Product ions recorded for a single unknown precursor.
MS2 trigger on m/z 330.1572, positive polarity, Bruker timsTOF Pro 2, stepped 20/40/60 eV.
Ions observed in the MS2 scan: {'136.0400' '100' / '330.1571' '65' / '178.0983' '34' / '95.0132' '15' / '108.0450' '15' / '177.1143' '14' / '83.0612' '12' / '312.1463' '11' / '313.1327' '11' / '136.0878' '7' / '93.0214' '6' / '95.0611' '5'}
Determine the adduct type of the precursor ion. [M+H]+. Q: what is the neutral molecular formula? C16H19N5O3. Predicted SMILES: COc1ccc(C(=O)NC2CCC(=O)NC2c2nccn2C)cn1.
